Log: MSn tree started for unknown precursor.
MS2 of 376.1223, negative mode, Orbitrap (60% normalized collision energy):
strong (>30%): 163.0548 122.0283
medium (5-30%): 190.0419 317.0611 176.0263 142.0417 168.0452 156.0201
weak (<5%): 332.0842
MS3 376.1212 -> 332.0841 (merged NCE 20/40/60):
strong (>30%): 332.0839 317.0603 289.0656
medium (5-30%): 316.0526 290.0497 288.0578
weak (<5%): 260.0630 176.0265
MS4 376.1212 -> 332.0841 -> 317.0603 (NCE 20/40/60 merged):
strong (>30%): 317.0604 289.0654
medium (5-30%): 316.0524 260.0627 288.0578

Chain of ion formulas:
C20H15FN5O2- -(CH4N2)-> C19H11FN3O2- -(CH3)-> C18H8FN3O2-
Question: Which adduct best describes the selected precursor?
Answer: [M-H]-
Question: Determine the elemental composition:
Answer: C20H16FN5O2
Question: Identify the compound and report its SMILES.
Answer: COc1ccc(C(=O)Nc2ccc(F)c(-n3nnnc3C)c2)c2ccccc12
